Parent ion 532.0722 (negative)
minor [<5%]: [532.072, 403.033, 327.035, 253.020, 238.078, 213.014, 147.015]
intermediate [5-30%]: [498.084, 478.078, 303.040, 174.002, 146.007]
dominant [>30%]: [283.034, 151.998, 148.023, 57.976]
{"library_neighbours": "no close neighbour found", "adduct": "[M-H]-", "neutral_mass": "533.0808", "formula": "C23H15F8N3OS", "precursor_ion": "C23H14F8N3OS-", "instrument": "Orbitrap ID-X, MSn scans merged into one pseudo-MS2", "collision_energy": "merged NCE 15/20/40/60"}
